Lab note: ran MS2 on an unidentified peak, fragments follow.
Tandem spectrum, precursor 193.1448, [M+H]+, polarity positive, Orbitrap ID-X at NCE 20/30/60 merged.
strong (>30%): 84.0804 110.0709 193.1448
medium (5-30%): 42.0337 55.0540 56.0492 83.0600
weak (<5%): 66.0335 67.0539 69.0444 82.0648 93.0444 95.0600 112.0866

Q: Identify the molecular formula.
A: C10H16N4
Q: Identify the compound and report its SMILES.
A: Cc1cc(NC2CCNCC2)ncn1
